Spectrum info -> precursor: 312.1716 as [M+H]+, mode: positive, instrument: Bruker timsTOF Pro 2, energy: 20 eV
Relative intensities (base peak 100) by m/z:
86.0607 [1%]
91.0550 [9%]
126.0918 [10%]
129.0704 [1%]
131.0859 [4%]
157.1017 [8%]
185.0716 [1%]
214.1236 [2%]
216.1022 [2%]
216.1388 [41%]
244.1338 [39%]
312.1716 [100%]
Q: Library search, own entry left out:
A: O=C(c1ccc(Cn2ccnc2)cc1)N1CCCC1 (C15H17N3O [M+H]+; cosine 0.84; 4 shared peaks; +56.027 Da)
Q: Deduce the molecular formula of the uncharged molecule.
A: C18H21N3O2
Q: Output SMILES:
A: O=C(c1ccc(Cn2ccnc2)cc1)N1CCOCC1C1CC1
Q: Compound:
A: 3-cyclopropyl-4-{4-[(1H-imidazol-1-yl)methyl]benzoyl}morpholine
